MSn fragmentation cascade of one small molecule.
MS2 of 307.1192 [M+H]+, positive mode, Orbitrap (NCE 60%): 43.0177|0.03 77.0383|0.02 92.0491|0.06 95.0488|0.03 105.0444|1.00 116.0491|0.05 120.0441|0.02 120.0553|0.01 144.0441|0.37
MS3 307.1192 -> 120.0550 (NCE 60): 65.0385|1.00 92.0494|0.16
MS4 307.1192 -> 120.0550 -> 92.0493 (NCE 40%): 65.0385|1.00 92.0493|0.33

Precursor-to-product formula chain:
C17H15N4O2+ -(C11H9NO2)-> C6H6N3+ -(N2)-> C6H6N+
- Which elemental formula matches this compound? C17H14N4O2
- Candidate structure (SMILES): Cc1onc(-c2ccccc2)c1C(=O)NN=Cc1ccncc1
